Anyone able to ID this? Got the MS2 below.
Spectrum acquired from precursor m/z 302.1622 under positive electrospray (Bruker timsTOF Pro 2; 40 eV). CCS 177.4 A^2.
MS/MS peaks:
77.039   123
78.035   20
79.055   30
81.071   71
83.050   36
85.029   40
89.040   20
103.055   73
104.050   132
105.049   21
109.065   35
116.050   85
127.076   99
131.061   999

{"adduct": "[M+H]+", "formula": "C15H19N5O2", "smiles": "O=C(CC1CCCOC1)NCc1ccc(-c2nnn[nH]2)cc1"}
